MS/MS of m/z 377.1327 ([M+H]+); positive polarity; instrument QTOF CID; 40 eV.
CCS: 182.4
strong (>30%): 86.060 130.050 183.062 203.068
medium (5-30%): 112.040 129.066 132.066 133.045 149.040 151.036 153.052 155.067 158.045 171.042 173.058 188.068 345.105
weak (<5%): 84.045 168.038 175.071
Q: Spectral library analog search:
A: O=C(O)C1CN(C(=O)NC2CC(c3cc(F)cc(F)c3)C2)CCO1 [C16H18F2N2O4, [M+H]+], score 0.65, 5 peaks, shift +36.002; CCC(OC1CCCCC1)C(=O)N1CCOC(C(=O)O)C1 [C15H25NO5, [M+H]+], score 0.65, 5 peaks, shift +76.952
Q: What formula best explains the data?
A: C16H19F3N2O5
Q: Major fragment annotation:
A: 203.068 C10H10F3O+, 183.062 C10H9F2O+, 132.066 C5H10NO3+, 130.050 C5H8NO3+, 86.060 C4H8NO+
Q: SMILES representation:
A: COCC(NC(=O)N1CCOC(C(=O)O)C1)c1cccc(C(F)(F)F)c1
